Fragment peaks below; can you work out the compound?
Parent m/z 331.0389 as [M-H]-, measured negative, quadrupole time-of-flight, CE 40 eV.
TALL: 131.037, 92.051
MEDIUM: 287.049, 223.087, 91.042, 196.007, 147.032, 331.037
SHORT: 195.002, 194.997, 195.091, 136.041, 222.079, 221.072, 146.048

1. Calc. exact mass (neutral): 332.0467
2. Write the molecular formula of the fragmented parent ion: C15H11N2O5S-
3. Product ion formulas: 287.049 C14H11N2O3S-; 196.007 C8H6NO3S-; 194.997 C8H5NO3S-; 131.037 C8H5NO-; 92.051 C6H6N-
4. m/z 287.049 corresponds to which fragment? C14H11N2O3S-
5. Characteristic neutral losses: CO2 (carbon dioxide) to 287.049
6. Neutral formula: C15H12N2O5S
7. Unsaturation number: 11
8. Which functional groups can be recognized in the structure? carboxylic acid; lactam; aniline nitrogen; sulfonamide; benzene ring
9. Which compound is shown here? 3-(2-oxo-2,3-dihydro-1H-indole-5-sulfonamido)benzoic acid
10. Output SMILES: O=C1Cc2cc(S(=O)(=O)Nc3cccc(C(=O)O)c3)ccc2N1
